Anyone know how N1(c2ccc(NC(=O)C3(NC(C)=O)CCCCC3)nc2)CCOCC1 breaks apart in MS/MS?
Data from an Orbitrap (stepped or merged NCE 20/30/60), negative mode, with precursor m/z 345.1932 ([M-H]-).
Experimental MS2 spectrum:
# m/z Abundance Annotation
178.0980 999 C9H12N3O-
345.1924 239 C18H25N4O3-
132.0567 216 C7H6N3-
120.0566 184 C6H6N3-
303.1823 59 C16H23N4O2-
107.0487 59 C5H5N3-
118.0409 27 C6H4N3-
131.0487 27 C7H5N3-
134.0723 25 C7H8N3-
133.0645 24 C7H7N3-
166.0865 23 C9H12NO2-
